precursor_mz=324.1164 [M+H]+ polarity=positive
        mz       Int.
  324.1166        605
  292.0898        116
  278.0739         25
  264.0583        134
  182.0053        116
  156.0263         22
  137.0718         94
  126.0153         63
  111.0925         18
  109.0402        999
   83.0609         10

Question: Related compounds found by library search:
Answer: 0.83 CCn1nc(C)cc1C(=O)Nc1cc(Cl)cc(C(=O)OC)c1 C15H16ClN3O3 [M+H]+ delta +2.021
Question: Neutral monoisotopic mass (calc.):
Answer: 323.1081
Question: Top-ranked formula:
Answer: C15H15F2N3O3
Question: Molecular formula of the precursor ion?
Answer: C15H16F2N3O3+
Question: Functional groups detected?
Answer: ester, amide, methoxy, benzene ring, pyrazole, aryl fluoride
Question: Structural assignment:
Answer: CCn1nc(C)cc1C(=O)Nc1cc(F)c(F)cc1C(=O)OC
Question: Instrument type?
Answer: Bruker timsTOF Pro 2
Question: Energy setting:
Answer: 20/40/60 eV combined
Question: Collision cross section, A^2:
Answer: 174.7
